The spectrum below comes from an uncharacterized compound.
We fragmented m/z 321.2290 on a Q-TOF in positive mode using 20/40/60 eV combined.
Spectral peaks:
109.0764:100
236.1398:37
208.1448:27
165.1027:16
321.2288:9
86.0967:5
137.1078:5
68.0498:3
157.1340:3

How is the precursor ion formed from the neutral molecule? [M+H]+. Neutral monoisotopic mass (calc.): 320.2212. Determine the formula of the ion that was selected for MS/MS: C17H29N4O2+. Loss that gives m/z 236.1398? C5H11N. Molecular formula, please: C17H28N4O2. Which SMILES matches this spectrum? Cc1n[nH]c(C)c1CC(C)C(=O)NC(C)C(=O)NC1CCCC1.
